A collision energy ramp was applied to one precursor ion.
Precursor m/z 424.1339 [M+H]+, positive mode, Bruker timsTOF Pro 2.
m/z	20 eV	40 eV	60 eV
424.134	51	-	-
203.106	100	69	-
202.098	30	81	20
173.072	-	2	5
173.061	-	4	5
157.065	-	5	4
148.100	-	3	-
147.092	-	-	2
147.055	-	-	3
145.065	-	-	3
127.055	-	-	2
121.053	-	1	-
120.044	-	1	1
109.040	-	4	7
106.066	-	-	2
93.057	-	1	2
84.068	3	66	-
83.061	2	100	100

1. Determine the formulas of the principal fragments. 202.098 C11H12N3O+; 84.068 C4H8N2+; 83.061 C4H7N2+
2. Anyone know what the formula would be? C22H21N3O4S
3. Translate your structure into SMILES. COc1ccc(S(=O)(=O)Nc2c(C)n(C)n(-c3ccccc3)c2=O)c2ccccc12
